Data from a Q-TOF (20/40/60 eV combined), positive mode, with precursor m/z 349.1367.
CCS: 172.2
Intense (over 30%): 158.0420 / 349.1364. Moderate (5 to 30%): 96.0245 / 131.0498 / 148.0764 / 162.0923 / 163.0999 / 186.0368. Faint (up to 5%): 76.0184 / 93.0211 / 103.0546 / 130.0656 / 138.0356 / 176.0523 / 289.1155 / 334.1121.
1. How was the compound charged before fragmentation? [M+H]+
2. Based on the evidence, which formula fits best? C18H18F2N2O3
3. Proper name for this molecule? 1-[4-(2,2-difluoroethoxy)pyridine-2-carbonyl]-8-methoxy-1,2,3,4-tetrahydroquinoline
4. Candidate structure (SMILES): COc1cccc2c1N(C(=O)c1cc(OCC(F)F)ccn1)CCC2
